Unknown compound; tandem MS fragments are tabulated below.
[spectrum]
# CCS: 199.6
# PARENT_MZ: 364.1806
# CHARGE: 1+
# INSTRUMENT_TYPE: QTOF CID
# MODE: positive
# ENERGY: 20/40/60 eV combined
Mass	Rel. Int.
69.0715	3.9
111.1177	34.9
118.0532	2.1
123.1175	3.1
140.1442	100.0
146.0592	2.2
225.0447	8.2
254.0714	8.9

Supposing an [M+H]+ ion, M works out to 364.1806 - 1.0073 = 363.1733 Da.
Elemental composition C17H25N5O2S (+1.2 ppm, RDBE 8), picked from 56 formulas within 10 ppm.
Breaking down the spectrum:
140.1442 C9H18N+, loss of C8H8N4O2S
123.1175 C9H15+, loss of C8H11N5O2S
111.1177 C8H15+, loss of C9H11N5O2S
69.0715 C5H9+, loss of C12H17N5O2S
Interpreted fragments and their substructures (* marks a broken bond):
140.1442 *CNC1CCCCC1(C)C
111.1177 *C1CCCCC1(C)C
69.0715 *CCC(*)(C)C
Pretty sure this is n1nnn(-c2ccc(S(C)(=O)=O)cc2)c1CNC1CCCCC1(C)C - formula checks out as C17H25N5O2S.
